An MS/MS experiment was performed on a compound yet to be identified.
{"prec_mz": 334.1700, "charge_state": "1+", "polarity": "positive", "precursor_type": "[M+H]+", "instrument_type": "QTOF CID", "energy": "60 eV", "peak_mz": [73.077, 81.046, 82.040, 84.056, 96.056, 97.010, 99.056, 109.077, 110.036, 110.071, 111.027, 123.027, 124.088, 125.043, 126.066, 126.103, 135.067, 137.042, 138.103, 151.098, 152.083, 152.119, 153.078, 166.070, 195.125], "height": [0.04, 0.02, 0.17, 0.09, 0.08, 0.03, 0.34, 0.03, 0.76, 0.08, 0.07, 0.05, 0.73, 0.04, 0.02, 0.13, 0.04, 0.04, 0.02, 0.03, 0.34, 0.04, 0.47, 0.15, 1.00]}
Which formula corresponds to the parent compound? C16H23N5OS. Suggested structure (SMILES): CCCn1cc(NC(=O)NCCN2CCc3sccc3C2)cn1.
